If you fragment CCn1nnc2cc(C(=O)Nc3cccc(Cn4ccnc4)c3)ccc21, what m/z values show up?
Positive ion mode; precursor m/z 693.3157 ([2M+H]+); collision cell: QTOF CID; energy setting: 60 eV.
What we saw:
small peaks: 319.1521 165.0701 251.1175 209.0823 [C12H9N4+]
mid-size peaks: 347.1631 [C19H19N6O+] 223.0838 196.0773
big peaks: 279.1247 [C16H15N4O+] 132.0436 [C8H6NO+]
